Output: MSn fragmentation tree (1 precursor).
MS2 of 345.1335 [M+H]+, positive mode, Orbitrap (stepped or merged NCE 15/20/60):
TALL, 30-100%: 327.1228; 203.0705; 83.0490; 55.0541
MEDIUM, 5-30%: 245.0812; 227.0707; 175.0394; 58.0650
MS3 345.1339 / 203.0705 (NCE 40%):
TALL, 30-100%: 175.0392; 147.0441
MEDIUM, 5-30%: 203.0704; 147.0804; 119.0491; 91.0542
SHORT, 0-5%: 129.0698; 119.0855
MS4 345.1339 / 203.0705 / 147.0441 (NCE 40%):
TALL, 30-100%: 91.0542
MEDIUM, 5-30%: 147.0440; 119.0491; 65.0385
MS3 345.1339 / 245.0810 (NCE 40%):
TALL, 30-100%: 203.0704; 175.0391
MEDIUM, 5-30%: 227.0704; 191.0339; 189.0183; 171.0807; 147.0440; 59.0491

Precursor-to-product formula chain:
C19H21O6+, minus C7H10O3 gives C12H11O3+, minus C3H4O gives C9H7O2+
C19H21O6+, minus C5H8O2 gives C14H13O4+
Give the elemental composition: C19H20O6. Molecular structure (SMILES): CC=C(C)C(=O)OC1c2c(ccc3ccc(=O)oc23)OC(C)(C)C1O. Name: Qianhucoumarin A. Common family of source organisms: Apiaceae.
